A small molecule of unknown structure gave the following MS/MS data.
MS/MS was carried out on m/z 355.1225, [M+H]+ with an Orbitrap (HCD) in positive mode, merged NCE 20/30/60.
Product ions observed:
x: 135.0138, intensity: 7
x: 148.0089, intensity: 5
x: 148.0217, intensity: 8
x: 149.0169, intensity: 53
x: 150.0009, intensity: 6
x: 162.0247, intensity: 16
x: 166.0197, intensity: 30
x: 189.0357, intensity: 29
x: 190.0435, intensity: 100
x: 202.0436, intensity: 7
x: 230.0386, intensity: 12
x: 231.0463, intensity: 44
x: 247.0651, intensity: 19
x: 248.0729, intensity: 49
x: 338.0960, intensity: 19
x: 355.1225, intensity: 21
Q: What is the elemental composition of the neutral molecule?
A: C18H18N4O2S
Q: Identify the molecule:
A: A2ti-2
Q: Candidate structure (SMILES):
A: Cc1ccccc1OCc1nnc(SCC(N)=O)n1-c1ccccc1
